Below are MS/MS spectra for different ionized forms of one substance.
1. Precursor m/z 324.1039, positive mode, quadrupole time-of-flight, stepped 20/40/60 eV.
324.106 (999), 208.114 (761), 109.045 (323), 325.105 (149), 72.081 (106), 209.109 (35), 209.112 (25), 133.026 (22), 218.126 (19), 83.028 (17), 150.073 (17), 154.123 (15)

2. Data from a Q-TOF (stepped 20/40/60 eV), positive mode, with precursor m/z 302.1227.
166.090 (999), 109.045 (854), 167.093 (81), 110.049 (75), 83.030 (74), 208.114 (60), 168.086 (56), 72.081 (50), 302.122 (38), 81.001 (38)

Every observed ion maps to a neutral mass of 301.1147 from 324.1039 as [M+Na]+; 301.1154 from 302.1227 as [M+H]+.
Q: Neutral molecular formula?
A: C14H20FNO3S
Q: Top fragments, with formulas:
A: from the [M+Na]+ precursor, 208.114 C12H15FNO+; 109.045 C7H6F+; 72.081 C4H10N+
Q: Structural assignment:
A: CCS(=O)(=O)CC(C)N(C)C(=O)Cc1ccccc1F
